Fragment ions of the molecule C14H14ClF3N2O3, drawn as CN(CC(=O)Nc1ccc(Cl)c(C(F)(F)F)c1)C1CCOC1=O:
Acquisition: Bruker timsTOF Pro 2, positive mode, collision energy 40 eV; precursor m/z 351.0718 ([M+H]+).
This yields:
30-100%: m/z 128.071
5-30%: m/z 72.081 100.040 100.076
Collision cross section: 176.8
